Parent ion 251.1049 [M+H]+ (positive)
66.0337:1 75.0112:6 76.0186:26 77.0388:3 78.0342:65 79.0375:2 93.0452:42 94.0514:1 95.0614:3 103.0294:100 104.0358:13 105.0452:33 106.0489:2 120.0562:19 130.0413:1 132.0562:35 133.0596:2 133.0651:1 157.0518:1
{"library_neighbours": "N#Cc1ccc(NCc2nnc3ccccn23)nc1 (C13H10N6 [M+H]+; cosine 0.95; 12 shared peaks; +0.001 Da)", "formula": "C13H10N6", "rdbe": "12", "smiles": "N#Cc1cccnc1NCc1nnc2ccccn12", "instrument": "Bruker timsTOF Pro 2", "collision_energy": "60 eV"}
